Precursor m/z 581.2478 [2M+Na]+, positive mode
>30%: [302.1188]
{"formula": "C15H21NO2S", "precursor_ion": "C30H42N2NaO4S2+", "fragments": "302.1188 C15H21NNaO2S+", "instrument": "Bruker timsTOF Pro 2", "collision_energy": "40 eV", "ccs": "239.9"}
